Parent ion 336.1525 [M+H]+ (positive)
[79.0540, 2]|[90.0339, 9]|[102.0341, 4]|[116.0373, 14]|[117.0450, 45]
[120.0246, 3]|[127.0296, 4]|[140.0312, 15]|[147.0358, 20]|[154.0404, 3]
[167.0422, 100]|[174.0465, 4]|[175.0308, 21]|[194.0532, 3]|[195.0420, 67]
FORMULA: C17H19F2N3O2
FRAGMENTS: 167.0422 C8H5F2N2+, 147.0358 C8H4FN2+, 117.0450 C7H5N2+
SMILES: O=C(c1ccc2[nH]c(C(F)F)nc2c1)N1CCOCC1C1CCC1
INSTRUMENT: Bruker timsTOF Pro 2
COLLISION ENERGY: 60 eV
CCS: 178.7
